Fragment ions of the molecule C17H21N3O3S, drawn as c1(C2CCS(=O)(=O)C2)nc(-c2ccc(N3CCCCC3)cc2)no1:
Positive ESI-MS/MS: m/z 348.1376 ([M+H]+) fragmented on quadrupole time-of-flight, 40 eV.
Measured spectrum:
Large: 200.083 [C11H10N3O+], 256.146 [C15H18N3O+], 292.076 [C13H14N3O3S+], 348.138 [C17H22N3O3S+]. Medium: 202.135 [C12H16N3+], 203.122. Small: 134.072, 146.072 [C8H8N3+], 147.056 [C8H7N2O+], 187.124, 188.083 [C10H10N3O+], 280.075 [C12H14N3O3S+].
Collision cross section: 194.0
